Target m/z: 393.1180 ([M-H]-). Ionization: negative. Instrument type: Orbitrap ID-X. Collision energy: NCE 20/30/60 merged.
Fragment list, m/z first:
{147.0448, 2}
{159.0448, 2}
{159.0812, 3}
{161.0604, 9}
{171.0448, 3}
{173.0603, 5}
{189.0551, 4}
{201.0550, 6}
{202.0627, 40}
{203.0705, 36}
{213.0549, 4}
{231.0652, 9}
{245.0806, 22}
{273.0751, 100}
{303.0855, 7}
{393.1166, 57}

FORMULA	C19H22O9
CLASS	Organic oxygen compounds > Organooxygen compounds > Carbohydrates and carbohydrate conjugates
GROUPS	ketone, phenol, alcohol, benzene ring
SMILES	CC(=O)Cc1cc(=O)c2c(C)cc(O)c(C3OC(CO)C(O)C(O)C3O)c2o1
NAME	Aloeresin B
REPORTED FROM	Aloe vera, Aloe ferox, Aloe arborescens, Aloe africana and others
